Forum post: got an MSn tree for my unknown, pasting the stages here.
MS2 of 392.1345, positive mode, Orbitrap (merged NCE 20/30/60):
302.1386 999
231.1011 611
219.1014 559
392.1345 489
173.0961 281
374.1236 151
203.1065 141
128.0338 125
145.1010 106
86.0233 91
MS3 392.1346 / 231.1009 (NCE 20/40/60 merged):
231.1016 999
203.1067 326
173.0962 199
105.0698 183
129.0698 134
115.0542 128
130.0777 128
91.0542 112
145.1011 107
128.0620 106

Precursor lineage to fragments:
C19H22NO8+, minus C5H7NO5 gives C14H15O3+
Which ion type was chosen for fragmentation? [M+H]+
Q: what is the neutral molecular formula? C19H21NO8
Structure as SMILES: C(=O)(O)CC(NC(=O)COc1ccc2c(CCC)cc(=O)oc2c1C)C(=O)O
Any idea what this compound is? EiM07-16913
